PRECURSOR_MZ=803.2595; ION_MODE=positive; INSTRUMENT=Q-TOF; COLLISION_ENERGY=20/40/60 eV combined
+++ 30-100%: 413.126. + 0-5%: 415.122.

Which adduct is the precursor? [2M+Na]+
Formula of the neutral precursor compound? C18H22N4O4S
Formula, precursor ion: C36H44N8NaO8S2+
